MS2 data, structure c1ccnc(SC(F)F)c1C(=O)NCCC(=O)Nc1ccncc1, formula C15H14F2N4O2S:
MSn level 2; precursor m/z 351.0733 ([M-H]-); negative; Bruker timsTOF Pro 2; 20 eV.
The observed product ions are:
strong (>30%): 301.076 [C14H13N4O2S-]
medium (5-30%): 147.059 153.013 [C6H5N2OS-] 351.075 [C15H13F2N4O2S-]
